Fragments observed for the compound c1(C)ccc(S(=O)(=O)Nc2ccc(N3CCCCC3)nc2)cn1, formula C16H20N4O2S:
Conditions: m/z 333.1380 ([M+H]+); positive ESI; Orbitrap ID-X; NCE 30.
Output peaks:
 Peak m/z  Relative Annotation
 159.0915         4 C10H11N2+
 176.1182       100 C10H14N3+
 177.1260       100 C10H15N3+
 184.0868        12
 185.0948         6
 192.0210         4
 269.1761        11
 333.1376        28 C16H21N4O2S+
